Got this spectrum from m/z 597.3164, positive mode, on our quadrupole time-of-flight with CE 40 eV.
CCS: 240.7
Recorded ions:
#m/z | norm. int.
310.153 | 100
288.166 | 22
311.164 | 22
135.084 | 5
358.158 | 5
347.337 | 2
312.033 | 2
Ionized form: [2M+Na]+. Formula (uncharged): C16H21N3O2. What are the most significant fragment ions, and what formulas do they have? 310.153 C16H21N3NaO2+.
